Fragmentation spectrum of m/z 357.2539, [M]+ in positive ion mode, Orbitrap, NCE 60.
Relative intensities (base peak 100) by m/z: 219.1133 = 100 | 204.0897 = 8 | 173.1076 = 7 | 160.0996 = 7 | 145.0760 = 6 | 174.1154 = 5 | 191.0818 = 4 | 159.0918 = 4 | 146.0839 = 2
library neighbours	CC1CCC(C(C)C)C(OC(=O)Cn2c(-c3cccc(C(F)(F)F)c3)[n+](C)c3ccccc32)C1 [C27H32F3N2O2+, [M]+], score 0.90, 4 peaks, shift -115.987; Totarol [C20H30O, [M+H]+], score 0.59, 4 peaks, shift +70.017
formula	C22H33N2O2+
fragments	219.1133 C12H15N2O2+, 204.0897 C11H12N2O2+, 191.0818 C10H11N2O2+, 174.1154 C11H14N2+, 173.1076 C11H13N2+, 160.0996 C10H12N2+, 159.0918 C10H11N2+, 145.0760 C9H9N2+
groups	ester; benzene ring; imidazole
smiles	c1(CC)n(CC(=O)OC2CC(C)CCC2C(C)C)c2ccccc2[n+]1C
